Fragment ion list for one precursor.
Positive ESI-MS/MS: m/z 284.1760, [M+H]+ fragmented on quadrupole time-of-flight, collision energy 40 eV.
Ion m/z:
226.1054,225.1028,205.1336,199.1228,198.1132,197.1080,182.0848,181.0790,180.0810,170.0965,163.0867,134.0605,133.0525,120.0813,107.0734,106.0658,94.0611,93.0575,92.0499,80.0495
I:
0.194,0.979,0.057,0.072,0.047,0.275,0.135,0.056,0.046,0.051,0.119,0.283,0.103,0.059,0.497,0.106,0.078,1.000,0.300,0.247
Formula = C17H21N3O
Rdbe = 9
Name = 2-methyl-N-(propan-2-yl)-4-{[(pyridin-4-yl)methyl]amino}benzamide
Smiles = Cc1cc(NCc2ccncc2)ccc1C(=O)NC(C)C
